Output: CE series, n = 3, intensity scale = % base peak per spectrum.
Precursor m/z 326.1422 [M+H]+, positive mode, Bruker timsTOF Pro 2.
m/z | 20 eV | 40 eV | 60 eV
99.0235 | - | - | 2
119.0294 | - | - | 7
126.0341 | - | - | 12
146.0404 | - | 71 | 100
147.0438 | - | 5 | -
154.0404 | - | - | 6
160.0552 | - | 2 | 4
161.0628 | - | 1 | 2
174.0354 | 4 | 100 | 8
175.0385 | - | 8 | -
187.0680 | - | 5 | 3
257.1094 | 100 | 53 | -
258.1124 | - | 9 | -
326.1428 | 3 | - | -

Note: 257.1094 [C15H14FN2O+] is the top peak at low CE, replaced by 146.0404 [C9H5FN+] once the energy is high.
FORMULA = C17H16FN5O
SMILES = O=C(c1cnc2ccc(F)cc2c1)N1CCCC1Cn1ccnn1
